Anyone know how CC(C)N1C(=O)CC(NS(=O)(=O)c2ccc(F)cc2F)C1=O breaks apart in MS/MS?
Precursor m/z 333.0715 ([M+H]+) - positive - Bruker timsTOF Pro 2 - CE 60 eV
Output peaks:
m/z	norm. int.	Ion
63.022	5
70.029	11	C3H4NO+
98.024	3	C4H4NO2+
101.019	32
113.020	100	C6H3F2+
129.016	38
132.992	14
139.054	3
141.022	3
141.026	6
141.031	3
142.021	3
160.988	16
176.980	9
183.027	7
209.029	9
